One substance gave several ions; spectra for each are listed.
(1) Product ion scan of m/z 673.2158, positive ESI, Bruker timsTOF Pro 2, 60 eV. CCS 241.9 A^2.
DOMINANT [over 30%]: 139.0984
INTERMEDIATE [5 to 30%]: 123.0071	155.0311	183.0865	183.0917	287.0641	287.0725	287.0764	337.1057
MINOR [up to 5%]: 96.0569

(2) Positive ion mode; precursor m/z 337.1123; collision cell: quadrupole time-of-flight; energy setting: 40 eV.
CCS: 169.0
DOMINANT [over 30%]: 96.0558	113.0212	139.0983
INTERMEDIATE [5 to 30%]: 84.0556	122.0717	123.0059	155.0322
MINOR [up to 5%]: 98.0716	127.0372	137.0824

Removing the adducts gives 336.1043 from 673.2158 as [2M+H]+; 336.1050 from 337.1123 as [M+H]+.
Formula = C12H15F3N4O4
Fragments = from the [M+H]+ precursor, 139.0983 C6H11N4+, 123.0059 C4H2F3O+, 113.0212 C3H4F3O+, 96.0558 C4H6N3+, 84.0556 C3H6N3+
Smiles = COC(CC(=O)N1Cc2nnc(C)n2CC1C(=O)O)C(F)(F)F
